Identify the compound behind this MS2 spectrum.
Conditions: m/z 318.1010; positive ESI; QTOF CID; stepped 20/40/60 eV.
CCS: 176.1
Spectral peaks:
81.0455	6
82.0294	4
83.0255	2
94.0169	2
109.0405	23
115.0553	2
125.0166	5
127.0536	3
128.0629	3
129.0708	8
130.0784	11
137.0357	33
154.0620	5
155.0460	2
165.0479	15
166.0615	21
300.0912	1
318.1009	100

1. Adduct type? [M+H]+
2. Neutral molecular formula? C16H16ClN3O2
3. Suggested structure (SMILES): COc1ccc(C(=O)N2CCC(c3ccc(Cl)cc3)C2)nn1
